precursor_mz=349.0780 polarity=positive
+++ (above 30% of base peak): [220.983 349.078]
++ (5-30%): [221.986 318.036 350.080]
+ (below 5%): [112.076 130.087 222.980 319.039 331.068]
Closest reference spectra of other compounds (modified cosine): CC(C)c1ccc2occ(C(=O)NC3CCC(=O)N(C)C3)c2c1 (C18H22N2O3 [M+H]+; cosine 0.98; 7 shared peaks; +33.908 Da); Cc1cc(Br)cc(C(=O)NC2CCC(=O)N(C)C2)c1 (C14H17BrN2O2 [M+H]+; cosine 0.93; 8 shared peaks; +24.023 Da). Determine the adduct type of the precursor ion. [M+H]+. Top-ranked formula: C17H17ClN2O2S. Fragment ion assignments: 331.068 C17H16ClN2OS+; 318.036 C16H13ClNO2S+; 220.983 C11H6ClOS+. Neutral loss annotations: H2O (water) to 331.068, CH5N (methylamine) to 318.036. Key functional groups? amide, lactam, benzene ring, thiophene, aryl chloride. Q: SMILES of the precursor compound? CN1CC(NC(=O)c2csc(-c3ccc(Cl)cc3)c2)CCC1=O. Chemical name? 5-(4-chlorophenyl)-N-(1-methyl-6-oxopiperidin-3-yl)thiophene-3-carboxamide. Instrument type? Bruker timsTOF Pro 2. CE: 20 eV. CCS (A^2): 190.5.
